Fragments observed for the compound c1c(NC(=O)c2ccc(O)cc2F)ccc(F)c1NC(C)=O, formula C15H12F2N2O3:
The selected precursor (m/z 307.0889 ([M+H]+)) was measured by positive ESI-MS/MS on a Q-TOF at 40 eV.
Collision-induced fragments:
139.020|100
127.067|30 C6H8FN2+
107.061|9
110.040|5 C6H5FN+
83.030|3
111.025|3 C6H4FO+
289.080|2 C15H11F2N2O2+
